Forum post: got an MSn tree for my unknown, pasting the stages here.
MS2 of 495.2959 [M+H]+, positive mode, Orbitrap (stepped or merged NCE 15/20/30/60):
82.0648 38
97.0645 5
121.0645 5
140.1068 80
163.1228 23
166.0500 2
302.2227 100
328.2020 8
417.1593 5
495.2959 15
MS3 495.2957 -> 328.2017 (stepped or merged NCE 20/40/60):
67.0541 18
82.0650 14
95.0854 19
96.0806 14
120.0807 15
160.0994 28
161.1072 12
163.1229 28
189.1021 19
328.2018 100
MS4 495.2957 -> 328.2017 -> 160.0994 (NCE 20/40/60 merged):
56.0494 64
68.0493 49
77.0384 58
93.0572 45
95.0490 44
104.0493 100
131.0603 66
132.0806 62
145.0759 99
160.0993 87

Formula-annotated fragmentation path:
C28H39N4O4+ -(C9H13NO2)-> C19H26N3O2+ -(C9H14NO2)-> C10H12N2+
Identify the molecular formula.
C28H38N4O4
SMILES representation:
c1(C(=O)OCC)c(C)[nH]c(C(=O)N2CCC(C(C)C(=O)N3CCN(c4ccccc4)CC3)CC2)c1C
